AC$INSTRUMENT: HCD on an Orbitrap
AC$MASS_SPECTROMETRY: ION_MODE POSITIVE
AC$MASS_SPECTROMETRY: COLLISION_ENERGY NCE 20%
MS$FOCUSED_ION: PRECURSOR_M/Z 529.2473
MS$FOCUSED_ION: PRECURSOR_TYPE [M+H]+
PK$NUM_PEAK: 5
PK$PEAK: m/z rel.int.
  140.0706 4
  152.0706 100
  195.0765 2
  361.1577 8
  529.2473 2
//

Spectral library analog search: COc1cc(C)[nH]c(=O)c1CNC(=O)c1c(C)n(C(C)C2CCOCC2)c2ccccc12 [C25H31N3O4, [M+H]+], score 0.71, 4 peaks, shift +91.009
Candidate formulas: C27H36N4O5S (-1.2 ppm), C21H38ClF5N2O5 (+2.0 ppm), C25H43Cl2FO6 (-3.9 ppm); 167 CHNOPSFCl formulas within 5 ppm
What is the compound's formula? C27H36N4O5S
What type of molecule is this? Organoheterocyclic compounds > Indoles and derivatives > Indolecarboxylic acids and derivatives
Tentative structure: CCS(=O)(=O)N1CCC(C(C)n2c(C)c(C(=O)NCc3c(OC)cc(C)[nH]c3=O)c3ccccc32)CC1
